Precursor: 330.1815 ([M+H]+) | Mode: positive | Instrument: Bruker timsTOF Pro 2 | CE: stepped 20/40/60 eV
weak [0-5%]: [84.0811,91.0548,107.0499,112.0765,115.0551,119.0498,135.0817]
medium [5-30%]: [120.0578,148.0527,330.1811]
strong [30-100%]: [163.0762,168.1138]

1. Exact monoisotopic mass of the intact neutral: 329.1739
2. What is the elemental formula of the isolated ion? C18H24N3O3+
3. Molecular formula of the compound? C18H23N3O3
4. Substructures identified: amide, phenol, benzene ring, piperidine
5. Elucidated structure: Cc1noc(C2CCN(C(=O)c3ccc(C(C)C)cc3O)CC2)n1
